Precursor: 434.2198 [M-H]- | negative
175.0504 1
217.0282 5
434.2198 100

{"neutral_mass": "435.2270", "candidate_formulas": "C24H29N5O3 (+0.1 ppm), C16H31ClFN9O2 (-0.6 ppm), C16H33F4N5O2S (-4.7 ppm); 45 CHNOPSFCl formulas within 5 ppm", "formula": "C24H29N5O3", "smiles": "Cc1nn(C(C)(C)C)c2nc(C(C)C)cc(C(=O)Nc3ccc4c(c3)OCC(=O)N4C)c12", "instrument": "Orbitrap ID-X", "collision_energy": "NCE 20%"}
